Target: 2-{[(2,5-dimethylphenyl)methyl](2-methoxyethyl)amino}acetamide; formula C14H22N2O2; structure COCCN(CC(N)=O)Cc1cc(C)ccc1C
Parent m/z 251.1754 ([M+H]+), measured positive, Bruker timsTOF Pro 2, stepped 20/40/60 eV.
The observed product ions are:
119.0858	100	C9H11+
91.0545	22	C7H7+
77.0388	6	C6H5+
104.0622	6	C8H8+
117.0702	6	C9H9+
103.0546	5	C8H7+
251.1758	3	C14H23N2O2+
79.0543	3
115.0546	2	C9H7+
Ion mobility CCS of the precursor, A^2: 156.9
